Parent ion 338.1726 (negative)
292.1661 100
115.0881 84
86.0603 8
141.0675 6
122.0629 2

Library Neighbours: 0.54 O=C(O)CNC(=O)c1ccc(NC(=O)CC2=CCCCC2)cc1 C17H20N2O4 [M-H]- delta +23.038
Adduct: [M+HCOO]-
Neutral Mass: 293.1739
Formula: C15H23N3O3
Fragments: 292.1661 C15H22N3O3-, 115.0881 C5H11N2O-, 86.0603 C4H8NO-
Smiles: CCOc1ccccc1CNC(=O)NCC(C)(C)C(N)=O
Instrument: Bruker timsTOF Pro 2
Collision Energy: 20 eV
Ccs: 182.2
